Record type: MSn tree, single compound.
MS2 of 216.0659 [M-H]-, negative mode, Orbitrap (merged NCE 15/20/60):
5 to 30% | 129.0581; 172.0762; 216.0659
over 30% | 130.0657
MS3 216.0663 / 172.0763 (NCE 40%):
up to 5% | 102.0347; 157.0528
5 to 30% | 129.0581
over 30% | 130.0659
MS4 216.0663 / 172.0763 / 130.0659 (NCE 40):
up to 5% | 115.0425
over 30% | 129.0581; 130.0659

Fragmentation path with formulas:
C12H10NO3-, minus CO2 gives C11H10NO-, minus C2H2O gives C9H8N-
Which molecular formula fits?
C12H11NO3
Compound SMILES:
Cc1ccccc1-c1noc(C)c1C(=O)O
